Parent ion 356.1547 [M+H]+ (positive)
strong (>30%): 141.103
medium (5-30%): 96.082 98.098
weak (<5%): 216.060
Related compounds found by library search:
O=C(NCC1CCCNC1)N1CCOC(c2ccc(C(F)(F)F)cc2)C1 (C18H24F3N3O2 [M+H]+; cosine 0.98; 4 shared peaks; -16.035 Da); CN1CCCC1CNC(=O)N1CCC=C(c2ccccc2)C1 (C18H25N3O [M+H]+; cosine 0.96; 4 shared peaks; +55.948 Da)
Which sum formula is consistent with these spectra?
C17H23ClFN3O2
Top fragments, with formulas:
216.060 C10H12ClFNO+; 141.103 C7H13N2O+; 98.098 C6H12N+; 96.082 C6H10N+
How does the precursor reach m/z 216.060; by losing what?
C7H12N2O
Connectivity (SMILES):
O=C(NCC1CCCNC1)N1CCOC(c2ccc(F)c(Cl)c2)C1
Instrument:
Bruker timsTOF Pro 2
Which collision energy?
40 eV
CCS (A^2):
174.6
